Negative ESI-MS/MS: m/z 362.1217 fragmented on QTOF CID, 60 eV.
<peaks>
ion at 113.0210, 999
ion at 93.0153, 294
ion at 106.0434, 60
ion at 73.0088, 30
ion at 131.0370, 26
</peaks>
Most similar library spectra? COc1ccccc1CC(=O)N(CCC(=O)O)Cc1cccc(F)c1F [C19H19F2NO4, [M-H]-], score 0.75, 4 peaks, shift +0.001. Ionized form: [M-H]-. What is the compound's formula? C19H19F2NO4. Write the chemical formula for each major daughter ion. 113.0210 C6H3F2-. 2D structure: COc1ccc(CC(=O)N(CCC(=O)O)Cc2cccc(F)c2F)cc1. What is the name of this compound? 3-{N-[(2,3-difluorophenyl)methyl]-2-(4-methoxyphenyl)acetamido}propanoic acid.
